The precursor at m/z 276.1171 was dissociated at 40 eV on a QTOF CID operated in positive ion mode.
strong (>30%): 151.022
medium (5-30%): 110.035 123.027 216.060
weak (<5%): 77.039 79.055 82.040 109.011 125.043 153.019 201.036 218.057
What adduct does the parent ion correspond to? [M+H]+. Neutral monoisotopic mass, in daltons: 275.1092. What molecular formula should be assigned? C14H17N3OS. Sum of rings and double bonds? 8. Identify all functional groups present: amide; thioether; benzene ring; pyrazole. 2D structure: c1(C(=O)Nc2ccnn2C(C)C)ccc(SC)cc1.
